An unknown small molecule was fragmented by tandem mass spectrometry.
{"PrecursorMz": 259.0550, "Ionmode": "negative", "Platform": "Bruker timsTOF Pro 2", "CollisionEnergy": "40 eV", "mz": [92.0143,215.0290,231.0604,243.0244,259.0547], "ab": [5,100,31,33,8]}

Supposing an [M-H]- ion, M works out to 259.0550 + 1.0073 = 260.0623 Da.
Mass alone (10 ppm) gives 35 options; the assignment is C13H12N2O2S, error +1.3 ppm, RDBE 9.
Main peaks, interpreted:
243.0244 C12H7N2O2S-, loss of CH4
231.0604 C12H11N2OS-, loss of carbon monoxide (CO)
215.0290 C11H7N2OS-, loss of C2H4O
Final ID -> CC(C)c1csc2nc(-c3ccoc3)[nH]c(=O)c12 | C13H12N2O2S
